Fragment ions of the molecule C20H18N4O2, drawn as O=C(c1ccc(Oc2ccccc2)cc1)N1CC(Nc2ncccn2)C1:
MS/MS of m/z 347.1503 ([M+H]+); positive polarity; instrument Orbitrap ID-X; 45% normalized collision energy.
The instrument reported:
96.0556	5	C4H6N3+
97.0396	2	C4H5N2O+
106.0400	3	C5H4N3+
108.0556	7	C5H6N3+
134.0712	49	C7H8N3+
141.0698	6	C11H9+
152.0818	5
197.0595	100	C13H9O2+
